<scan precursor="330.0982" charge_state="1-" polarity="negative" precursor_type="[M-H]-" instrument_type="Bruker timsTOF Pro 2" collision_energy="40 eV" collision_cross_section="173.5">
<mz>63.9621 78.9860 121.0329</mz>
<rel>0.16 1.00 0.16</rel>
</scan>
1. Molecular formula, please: C15H19F2NO3S
2. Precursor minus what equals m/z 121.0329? C11H9F2NO
3. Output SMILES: C(CC)S(=O)(=O)CC(=O)NC(c1cc(F)ccc1F)C1CC1
